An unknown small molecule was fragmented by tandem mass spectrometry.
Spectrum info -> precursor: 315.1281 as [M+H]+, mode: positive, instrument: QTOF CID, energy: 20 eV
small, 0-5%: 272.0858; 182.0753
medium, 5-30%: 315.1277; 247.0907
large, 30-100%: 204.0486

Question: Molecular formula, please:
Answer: C16H18N4OS
Question: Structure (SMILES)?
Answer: COc1ccc(-c2nc(CNCCn3cccn3)cs2)cc1
